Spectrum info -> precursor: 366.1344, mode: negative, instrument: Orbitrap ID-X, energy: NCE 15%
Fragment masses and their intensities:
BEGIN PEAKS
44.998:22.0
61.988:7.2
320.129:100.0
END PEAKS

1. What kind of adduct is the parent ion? [M+HCOO]-
2. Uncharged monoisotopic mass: 321.1365
3. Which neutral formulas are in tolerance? C18H21F2NS (-0.2 ppm), C20H19NO3 (-0.9 ppm), C12H23N3O5S (+1.1 ppm), C11H21FN5O3P (-1.3 ppm), C15H28ClNS2 (+3.2 ppm); 21 CHNOPSFCl formulas within 5 ppm
4. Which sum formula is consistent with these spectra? C20H19NO3
5. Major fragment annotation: 320.129 C20H18NO3-
6. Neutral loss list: CH2O2 (formic acid from the adduct) to 320.129
7. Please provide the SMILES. Cc1c(C(=O)c2ccccc2)oc2cc(NC(=O)C(C)C)ccc12
